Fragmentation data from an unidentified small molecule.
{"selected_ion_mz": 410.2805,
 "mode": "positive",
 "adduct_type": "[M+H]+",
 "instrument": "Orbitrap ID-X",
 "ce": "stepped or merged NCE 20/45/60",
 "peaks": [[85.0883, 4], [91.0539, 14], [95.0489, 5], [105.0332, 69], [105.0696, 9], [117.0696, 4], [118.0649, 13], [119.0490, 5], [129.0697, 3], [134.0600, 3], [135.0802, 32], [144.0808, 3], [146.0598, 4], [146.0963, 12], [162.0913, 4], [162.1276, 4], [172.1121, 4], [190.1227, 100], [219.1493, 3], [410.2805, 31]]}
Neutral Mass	409.2729
Precursor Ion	C25H36N3O2+
Fragments	190.1227 C12H16NO+, 135.0802 C9H11O+, 118.0649 C8H8N+, 105.0332 C7H5O+, 91.0539 C7H7+
Formula	C25H35N3O2
Smiles	CCN(CC)Cc1ccc(C(=O)N(CCc2ccccc2OC)C2CCNC2)cc1
